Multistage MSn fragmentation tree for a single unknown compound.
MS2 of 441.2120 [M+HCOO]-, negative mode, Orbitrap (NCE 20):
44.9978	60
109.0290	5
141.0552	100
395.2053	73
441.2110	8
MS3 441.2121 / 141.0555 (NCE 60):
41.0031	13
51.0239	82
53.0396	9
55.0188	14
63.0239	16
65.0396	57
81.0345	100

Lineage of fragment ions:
C22H33O9-, minus C15H24O6 gives C7H9O3-
Which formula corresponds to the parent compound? C21H32O7. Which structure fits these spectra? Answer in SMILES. COC1OC(O)C2(CCC3(O2)C(C)CC2OC(=O)C4(C)CCCC3(C)C24)C1O.
